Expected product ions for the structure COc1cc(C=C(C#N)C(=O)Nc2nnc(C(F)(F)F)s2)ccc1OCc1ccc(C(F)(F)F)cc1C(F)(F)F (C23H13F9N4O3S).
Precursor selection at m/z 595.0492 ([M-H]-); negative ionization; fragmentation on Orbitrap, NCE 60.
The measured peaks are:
strong (>30%): 57.9752 65.9981 138.9706 144.0452 [C9H6NO-] 166.9768 172.0402 [C10H6NO2-]
medium (5-30%): 130.0294 158.0245 184.0274 225.0179 226.0256 259.0180
